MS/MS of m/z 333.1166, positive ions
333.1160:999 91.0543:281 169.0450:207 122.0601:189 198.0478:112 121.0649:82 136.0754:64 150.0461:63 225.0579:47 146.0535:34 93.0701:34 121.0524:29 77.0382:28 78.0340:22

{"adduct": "[M+H]+", "formula": "C16H14F2N4O2", "fragments": "198.0478 C8H6F2N3O+, 136.0754 C8H10NO+, 122.0601 C7H8NO+, 121.0649 C8H9O+, 91.0543 C7H7+", "smiles": "c12ccc(C(=O)NCc3ccccc3OC)cn1c(C(F)F)nn2", "name": "3-(difluoromethyl)-N-[(2-methoxyphenyl)methyl]-[1,2,4]triazolo[4,3-a]pyridine-6-carboxamide", "instrument": "Bruker timsTOF Pro 2", "collision_energy": "stepped 20/40/60 eV", "ccs": "179.1"}
